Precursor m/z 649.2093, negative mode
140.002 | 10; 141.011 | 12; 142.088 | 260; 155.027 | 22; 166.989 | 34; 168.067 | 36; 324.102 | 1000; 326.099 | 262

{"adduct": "[2M-H]-", "formula": "C16H20ClNO4", "smiles": "Clc1ccc(OC)c(CC(=O)NC2CCC(C(=O)O)CC2)c1", "instrument": "Bruker timsTOF Pro 2", "collision_energy": "stepped 20/40/60 eV", "ccs": "250.2"}
